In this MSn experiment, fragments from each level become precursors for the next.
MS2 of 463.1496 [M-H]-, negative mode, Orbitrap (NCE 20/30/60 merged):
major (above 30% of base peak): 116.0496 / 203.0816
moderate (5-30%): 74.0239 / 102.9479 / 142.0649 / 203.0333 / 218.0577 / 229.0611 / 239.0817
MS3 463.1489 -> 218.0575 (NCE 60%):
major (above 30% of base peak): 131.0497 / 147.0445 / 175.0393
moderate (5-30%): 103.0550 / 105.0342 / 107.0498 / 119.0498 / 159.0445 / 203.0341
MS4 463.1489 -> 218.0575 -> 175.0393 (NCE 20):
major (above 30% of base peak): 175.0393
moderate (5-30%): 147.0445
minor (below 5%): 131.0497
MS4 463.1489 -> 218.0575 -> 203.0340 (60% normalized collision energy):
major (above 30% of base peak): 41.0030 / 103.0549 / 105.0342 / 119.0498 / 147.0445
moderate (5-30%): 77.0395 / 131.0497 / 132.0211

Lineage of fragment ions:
C25H23N2O7- -(C13H13N2O3)-> C12H10O4- -(C2H3O)-> C10H7O3-
C25H23N2O7- -(C13H13N2O3)-> C12H10O4- -(CH3)-> C11H7O4-
Identify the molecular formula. C25H24N2O7
Structure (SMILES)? COc1cc2oc(=O)c(CC(=O)NC(Cc3c[nH]c4ccccc34)C(=O)O)c(C)c2cc1OC
